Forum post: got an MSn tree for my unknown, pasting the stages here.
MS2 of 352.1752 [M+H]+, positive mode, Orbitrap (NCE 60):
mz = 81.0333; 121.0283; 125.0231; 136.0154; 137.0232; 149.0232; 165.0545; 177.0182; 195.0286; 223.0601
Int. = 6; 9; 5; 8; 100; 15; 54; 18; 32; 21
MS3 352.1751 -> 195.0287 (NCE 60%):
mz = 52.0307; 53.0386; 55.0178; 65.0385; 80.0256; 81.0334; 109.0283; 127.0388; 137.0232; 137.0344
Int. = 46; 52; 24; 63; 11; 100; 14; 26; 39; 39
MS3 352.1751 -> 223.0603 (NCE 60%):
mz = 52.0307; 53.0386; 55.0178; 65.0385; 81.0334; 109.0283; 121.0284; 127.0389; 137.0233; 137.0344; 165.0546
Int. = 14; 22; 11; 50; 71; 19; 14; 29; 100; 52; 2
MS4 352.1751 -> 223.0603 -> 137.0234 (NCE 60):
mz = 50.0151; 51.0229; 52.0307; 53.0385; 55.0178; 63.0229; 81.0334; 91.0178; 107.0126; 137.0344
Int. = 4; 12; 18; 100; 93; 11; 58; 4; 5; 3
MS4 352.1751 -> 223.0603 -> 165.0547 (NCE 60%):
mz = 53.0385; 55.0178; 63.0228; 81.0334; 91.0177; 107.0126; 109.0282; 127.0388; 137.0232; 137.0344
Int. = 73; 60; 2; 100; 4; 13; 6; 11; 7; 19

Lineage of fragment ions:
C18H26NO6+ -(C9H19NO)-> C9H7O5+
C18H26NO6+ -(C7H15NO)-> C11H11O5+ -(C4H6O2)-> C7H5O3+
C18H26NO6+ -(C7H15NO)-> C11H11O5+ -(C2H2O2)-> C9H9O3+
Predicted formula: C18H25NO6. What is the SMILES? CCOc1cc(C(=O)N(C)CC2CCCCO2)ccc1OCC(=O)O.
